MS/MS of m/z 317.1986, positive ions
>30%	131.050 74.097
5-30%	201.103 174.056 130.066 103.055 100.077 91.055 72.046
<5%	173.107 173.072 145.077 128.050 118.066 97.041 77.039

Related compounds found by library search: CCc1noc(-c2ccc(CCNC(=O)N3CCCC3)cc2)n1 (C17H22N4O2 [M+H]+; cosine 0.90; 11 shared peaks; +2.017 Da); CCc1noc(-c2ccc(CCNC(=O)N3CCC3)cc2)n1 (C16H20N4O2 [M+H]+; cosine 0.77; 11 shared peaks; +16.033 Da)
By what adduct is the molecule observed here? [M+H]+
Q: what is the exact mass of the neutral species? 316.1899
Formula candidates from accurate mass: C15H29N2O3P (-0.8 ppm), C10H24N10S (+2.3 ppm), C17H24N4O2 (+4.4 ppm), C12H25ClN8 (+7.1 ppm), C22H24N2 (-8.3 ppm); 19 CHNOPSFCl formulas within 10 ppm
Molecular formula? C17H24N4O2
Structure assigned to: 3,3-diethyl-1-{2-[4-(3-ethyl-1,2,4-oxadiazol-5-yl)phenyl]ethyl}urea
Write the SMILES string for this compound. C(Cc1ccc(-c2nc(CC)no2)cc1)NC(=O)N(CC)CC
MS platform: Bruker timsTOF Pro 2
Energy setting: 40 eV
CCS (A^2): 180.0
